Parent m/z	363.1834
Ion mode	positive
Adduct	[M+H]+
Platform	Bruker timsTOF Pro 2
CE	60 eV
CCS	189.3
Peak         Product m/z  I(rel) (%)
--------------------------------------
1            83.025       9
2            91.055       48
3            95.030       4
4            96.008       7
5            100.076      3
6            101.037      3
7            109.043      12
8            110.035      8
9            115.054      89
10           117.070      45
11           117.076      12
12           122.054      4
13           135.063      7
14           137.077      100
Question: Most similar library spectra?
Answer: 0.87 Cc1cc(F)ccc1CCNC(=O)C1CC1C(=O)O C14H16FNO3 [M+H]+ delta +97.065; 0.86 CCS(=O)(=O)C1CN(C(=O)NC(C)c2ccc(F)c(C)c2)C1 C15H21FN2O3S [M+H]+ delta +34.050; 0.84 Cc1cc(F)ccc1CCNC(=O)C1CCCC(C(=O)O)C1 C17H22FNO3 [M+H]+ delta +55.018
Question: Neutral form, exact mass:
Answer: 362.1754
Question: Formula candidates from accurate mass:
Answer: C18H23FN4O3 (+1.9 ppm), C16H20F2N8 (-4.9 ppm), C13H21F3N8O (-8.1 ppm); 64 CHNOPSFCl formulas within 10 ppm
Question: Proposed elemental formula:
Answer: C18H23FN4O3
Question: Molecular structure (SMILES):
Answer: Cc1noc(C2CN(C(=O)NC(C)c3ccc(F)c(C)c3)CC(C)O2)n1
